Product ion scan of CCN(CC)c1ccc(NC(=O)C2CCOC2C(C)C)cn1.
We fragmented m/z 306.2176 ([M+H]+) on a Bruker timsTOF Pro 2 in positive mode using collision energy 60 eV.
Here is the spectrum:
Abundant [over 30%]: [109.064, 119.025, 122.072, 135.043, 136.051, 148.051, 164.083]
Less abundant [5 to 30%]: [93.045, 94.053, 95.061, 108.056, 120.032, 121.040, 136.088, 137.095, 162.067]
